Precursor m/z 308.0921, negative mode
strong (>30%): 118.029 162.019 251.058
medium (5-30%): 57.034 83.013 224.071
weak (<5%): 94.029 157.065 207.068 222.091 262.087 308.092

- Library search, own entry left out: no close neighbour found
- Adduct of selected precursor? [M-H]-
- Molecular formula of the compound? C18H15NO4
- If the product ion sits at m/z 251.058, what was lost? C3H5O
- Identify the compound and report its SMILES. CC(=O)CC(c1ccccc1)c1c(O)c2ncccc2oc1=O
- MS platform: Orbitrap ID-X
- Energy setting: NCE 45
